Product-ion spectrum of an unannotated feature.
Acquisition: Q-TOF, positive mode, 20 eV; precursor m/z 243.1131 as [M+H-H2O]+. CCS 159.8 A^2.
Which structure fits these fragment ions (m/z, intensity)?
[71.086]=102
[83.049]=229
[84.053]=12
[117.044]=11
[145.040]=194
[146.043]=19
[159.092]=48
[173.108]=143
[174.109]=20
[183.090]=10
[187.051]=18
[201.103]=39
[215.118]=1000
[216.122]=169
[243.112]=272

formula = C14H16N2O3
smiles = CC(C)(CC(=O)O)CC(=O)Nc1cccc(C#N)c1
name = 4-[(3-cyanophenyl)carbamoyl]-3,3-dimethylbutanoic acid
